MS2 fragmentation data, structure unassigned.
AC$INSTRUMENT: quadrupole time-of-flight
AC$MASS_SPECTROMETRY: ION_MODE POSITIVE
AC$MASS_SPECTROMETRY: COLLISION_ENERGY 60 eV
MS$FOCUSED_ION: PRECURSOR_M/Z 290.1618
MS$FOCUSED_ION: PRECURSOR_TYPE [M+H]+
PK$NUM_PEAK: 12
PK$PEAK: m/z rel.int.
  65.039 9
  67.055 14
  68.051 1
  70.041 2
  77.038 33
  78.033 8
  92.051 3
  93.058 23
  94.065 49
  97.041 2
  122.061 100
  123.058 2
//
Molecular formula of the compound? C14H19N5O2
SMILES: N1(C(=O)c2c(C)ccn2C)CCC(O)(Cn2ccnn2)C1
